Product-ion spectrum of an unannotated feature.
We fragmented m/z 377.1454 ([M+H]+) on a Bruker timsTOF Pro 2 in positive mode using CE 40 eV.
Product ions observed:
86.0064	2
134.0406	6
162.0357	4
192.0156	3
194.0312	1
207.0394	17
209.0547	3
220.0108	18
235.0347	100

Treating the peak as [M+H]+ leaves a neutral of 377.1454 - 1.0073 = 376.1381 Da.
Formula: C18H21FN4O2S, +3.2 ppm, RDBE 10 (one of 113 candidates at 10 ppm).
Annotated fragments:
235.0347 C11H8FN2OS+, loss of C7H14N2O
220.0108 C10H5FN2OS+, loss of C8H17N2O
209.0547 C10H10FN2S+, loss of C8H12N2O2
207.0394 C10H8FN2S+, loss of C8H14N2O2
192.0156 C9H5FN2S+, loss of C9H17N2O2
Top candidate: N-(1-acetylpiperidin-4-yl)-1-(4-fluorophenyl)-2-(methylsulfanyl)-1H-imidazole-5-carboxamide, C18H21FN4O2S, SMILES CSc1ncc(C(=O)NC2CCN(C(C)=O)CC2)n1-c1ccc(F)cc1
